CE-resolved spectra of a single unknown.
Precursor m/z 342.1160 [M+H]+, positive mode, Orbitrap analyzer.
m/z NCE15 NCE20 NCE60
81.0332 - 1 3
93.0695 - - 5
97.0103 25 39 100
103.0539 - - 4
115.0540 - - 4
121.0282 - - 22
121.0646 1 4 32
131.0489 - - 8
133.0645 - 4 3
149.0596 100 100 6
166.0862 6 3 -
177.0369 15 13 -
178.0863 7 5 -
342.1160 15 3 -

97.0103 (C5H5S+) becomes the base peak at high energy, while 149.0596 (C9H9O2+) holds that role at low energy.
FRAGMENTS: 177.0369 C10H9OS+; 149.0596 C9H9O2+; 121.0646 C8H9O+; 121.0282 C7H5O2+; 97.0103 C5H5S+
FORMULA: C19H19NO3S
SMILES: CCOc1ccccc1C(=O)N(Cc1ccoc1)Cc1cccs1
